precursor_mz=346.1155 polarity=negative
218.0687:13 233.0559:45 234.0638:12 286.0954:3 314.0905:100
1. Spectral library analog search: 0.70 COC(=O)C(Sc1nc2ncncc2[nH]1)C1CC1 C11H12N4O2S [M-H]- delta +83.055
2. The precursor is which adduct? [M-H]-
3. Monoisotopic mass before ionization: 347.1230
4. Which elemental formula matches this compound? C15H17N5O5
5. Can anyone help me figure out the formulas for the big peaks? 314.0905 C14H12N5O4-; 234.0638 C9H8N5O3-; 218.0687 C9H8N5O2-
6. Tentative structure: Cn1c(=O)c2c(nc(NCc3ccco3)n2CC(=O)OC)n(C)c1=O
7. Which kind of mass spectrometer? Orbitrap ID-X
8. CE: 30% (normalized)
